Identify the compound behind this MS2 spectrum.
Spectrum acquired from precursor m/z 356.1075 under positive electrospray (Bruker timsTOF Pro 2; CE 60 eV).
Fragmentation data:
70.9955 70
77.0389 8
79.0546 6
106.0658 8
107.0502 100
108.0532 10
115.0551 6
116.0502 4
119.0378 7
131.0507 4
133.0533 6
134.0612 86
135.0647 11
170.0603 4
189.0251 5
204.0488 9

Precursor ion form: [M+H]+. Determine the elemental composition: C18H17N3O3S. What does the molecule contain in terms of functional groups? amide; methoxy; benzene ring; pyridine; thiazole. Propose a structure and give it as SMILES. CNC(=O)c1ccc(=O)n(Cc2csc(-c3ccccc3OC)n2)c1.
